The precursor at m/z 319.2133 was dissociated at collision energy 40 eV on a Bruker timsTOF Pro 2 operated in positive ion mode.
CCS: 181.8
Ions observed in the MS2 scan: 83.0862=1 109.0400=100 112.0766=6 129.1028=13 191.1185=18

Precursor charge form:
[M+H]+
Give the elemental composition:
C17H26N4O2
What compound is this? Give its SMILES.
Cc1c(C(=O)N2CC(C)C(C(N)=O)C2)cnn1C1CCCCC1
